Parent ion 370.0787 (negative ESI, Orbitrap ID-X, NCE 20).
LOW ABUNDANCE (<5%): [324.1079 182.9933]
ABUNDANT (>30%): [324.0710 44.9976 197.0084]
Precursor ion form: [M+HCOO]-. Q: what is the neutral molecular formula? C12H15ClF3N3O2. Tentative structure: Cc1c(Cl)c(C(F)(F)F)nn1CC(=O)NCC1CCCO1.
